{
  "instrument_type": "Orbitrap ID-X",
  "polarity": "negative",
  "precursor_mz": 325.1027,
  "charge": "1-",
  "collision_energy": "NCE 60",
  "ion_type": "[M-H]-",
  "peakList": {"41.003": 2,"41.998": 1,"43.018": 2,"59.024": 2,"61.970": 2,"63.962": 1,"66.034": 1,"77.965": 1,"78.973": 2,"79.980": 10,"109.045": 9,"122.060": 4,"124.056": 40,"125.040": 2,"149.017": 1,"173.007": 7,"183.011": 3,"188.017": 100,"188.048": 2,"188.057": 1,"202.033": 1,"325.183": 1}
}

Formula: C15H19FN2O3S
Rdbe: 7
Smiles: Cc1cc(S(=O)(=O)NCCC(O)c2cccn2C)ccc1F
